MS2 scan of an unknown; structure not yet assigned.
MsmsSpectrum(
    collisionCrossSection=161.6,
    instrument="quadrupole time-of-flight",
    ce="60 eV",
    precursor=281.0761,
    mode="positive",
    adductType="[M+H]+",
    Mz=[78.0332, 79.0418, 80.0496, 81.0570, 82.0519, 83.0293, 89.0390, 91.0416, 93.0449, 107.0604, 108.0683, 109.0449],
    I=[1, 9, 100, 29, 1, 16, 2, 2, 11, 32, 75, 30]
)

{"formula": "C13H13FN2O2S", "groups": "aniline nitrogen; sulfonamide; benzene ring; pyridine; aryl fluoride", "name": "4-fluoro-2-methyl-N-(3-methylpyridin-4-yl)benzene-1-sulfonamide", "smiles": "O=S(=O)(Nc1ccncc1C)c1ccc(F)cc1C"}
